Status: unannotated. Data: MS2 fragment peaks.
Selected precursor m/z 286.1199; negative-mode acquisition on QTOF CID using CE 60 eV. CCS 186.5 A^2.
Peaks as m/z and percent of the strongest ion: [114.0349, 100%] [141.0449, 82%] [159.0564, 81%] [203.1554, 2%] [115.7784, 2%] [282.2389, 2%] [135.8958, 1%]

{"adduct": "[M-H]-", "formula": "C15H17N3O3", "smiles": "COC1CC(C(N)=O)N(C(=O)c2ccc3cc[nH]c3c2)C1"}
